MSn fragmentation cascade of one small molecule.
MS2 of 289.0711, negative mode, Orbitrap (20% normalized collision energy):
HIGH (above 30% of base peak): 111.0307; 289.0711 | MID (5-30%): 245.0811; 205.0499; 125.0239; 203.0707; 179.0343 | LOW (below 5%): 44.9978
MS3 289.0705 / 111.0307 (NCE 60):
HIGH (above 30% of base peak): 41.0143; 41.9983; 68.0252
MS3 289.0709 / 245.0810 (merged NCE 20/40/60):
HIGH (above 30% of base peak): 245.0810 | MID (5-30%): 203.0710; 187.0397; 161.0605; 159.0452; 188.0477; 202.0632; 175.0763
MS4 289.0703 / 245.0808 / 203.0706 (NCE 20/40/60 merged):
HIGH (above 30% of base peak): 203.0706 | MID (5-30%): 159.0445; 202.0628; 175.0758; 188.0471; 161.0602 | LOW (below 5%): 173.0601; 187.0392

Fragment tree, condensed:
C15H13O6-, minus CO2 gives C14H13O4-, minus C2H2O gives C12H11O3-
{"adduct": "[M-H]-", "formula": "C15H14O6", "class": "Flavonoids / Flavans", "np_class": "Shikimates and Phenylpropanoids; Flavonoids; Flavan-3-ols", "smiles": "c12c(O)cc(O)cc1OC(c1ccc(O)c(O)c1)C(O)C2", "name": "(+)-catechin"}
